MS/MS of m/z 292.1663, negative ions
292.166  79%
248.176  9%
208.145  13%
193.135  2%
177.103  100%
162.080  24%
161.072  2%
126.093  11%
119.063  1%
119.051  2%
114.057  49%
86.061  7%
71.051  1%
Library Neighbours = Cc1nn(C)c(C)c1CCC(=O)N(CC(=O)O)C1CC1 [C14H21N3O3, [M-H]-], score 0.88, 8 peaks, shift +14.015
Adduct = [M-H]-
Neutral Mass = 293.1739
Formula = C15H23N3O3
Fragments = 177.103 C10H13N2O-; 162.080 C9H10N2O-; 114.057 C5H8NO2-
Groups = carboxylic acid, amide, pyrazole
Smiles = C1CC1N(CC(=O)O)C(=O)C(C)Cc1c(C)nn(C)c1C
Instrument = Bruker timsTOF Pro 2
Collision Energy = 20/40/60 eV combined
Ccs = 180.4
